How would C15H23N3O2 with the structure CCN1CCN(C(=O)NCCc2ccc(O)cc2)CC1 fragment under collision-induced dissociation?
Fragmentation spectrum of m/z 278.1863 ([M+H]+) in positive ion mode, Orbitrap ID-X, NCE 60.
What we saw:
44.0493 16
58.0649 3
72.0805 57
84.0805 2
85.0757 2
87.0913 13
113.1070 15
115.1226 100
121.0645 2
